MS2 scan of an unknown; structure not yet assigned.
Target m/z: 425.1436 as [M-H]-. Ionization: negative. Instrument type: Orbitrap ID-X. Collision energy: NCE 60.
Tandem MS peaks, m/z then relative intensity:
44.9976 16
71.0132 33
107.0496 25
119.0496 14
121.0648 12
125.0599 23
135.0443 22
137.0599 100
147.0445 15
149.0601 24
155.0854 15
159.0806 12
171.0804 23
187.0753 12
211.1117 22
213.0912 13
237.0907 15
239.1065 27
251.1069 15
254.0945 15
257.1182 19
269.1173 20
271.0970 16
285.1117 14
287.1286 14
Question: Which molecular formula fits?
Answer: C20H26O10
Question: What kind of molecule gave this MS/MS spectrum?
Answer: Lipids and lipid-like molecules > Prenol lipids
Question: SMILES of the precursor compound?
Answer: CC1=CC(=O)C(O)C2(C)C1CC1OC(=O)C(O)C3(O)C4(CO)OCC13C2C(O)C4O
Question: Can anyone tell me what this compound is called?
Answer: yadanziolide A
Question: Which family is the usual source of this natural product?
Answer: Simaroubaceae
